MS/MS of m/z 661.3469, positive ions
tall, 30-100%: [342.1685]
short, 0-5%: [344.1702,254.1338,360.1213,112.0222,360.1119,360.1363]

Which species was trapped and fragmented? [2M+Na]+. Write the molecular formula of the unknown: C18H25NO4. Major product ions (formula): 342.1685 C18H25NNaO4+. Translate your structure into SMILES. CCOC(=O)C(Cc1ccccc1)N(C)C(=O)C1CCOCC1. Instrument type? Bruker timsTOF Pro 2. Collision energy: 60 eV. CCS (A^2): 252.7.
